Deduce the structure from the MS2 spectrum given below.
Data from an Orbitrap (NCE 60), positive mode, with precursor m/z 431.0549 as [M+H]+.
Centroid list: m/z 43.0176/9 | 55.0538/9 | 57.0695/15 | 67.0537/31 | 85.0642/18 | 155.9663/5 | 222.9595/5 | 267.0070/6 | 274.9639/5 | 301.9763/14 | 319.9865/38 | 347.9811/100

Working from [M+H]+: M = 431.0549 - 1.0073 = 430.0476 Da.
Formula: C17H14ClF3N4O2S, -0.4 ppm, RDBE 11 (one of 169 candidates at 5 ppm).
Breaking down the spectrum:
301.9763 C11H4ClF3N3S+, loss of C6H11NO2
85.0642 C5H9O+, loss of C12H6ClF3N4OS
67.0537 C5H7+, loss of C12H8ClF3N4O2S
57.0695 C4H9+, loss of C13H6ClF3N4O2S; butyl cation
55.0538 C4H7+, loss of C13H8ClF3N4O2S
43.0176 C2H3O+, loss of C15H12ClF3N4OS
Conclusion: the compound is c12nc(-c3cccs3)cc(C(F)(F)F)n1nc(C(=O)NCC1CCCO1)c2Cl, formula C17H14ClF3N4O2S.
